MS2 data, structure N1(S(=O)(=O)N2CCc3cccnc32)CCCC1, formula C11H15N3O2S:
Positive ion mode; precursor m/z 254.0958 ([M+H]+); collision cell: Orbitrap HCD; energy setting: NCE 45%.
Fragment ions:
70.0648 [0.12] C4H8N+ / 72.0804 [0.03] C4H10N+ / 93.0569 [0.35] C6H7N+ / 108.0440 [0.03] / 110.0597 [0.14] / 119.0600 [0.69] C7H7N2+ / 120.0678 [1.00] C7H8N2+ / 121.0756 [0.35] C7H9N2+ / 254.0959 [0.05] C11H16N3O2S+
